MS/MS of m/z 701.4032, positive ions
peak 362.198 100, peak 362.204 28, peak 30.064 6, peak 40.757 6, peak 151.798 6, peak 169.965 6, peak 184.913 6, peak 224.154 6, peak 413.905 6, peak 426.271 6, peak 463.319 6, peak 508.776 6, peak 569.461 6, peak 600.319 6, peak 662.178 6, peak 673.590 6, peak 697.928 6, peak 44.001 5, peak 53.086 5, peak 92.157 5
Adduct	[2M+Na]+
Formula	C19H25N5O
Groups	urea; benzene ring; pyrimidine
Smiles	Cc1cc(CNC(=O)N(C)C2CCc3ccccc32)nc(N(C)C)n1
Instrument	Bruker timsTOF Pro 2
Collision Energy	60 eV
Ccs	258.0
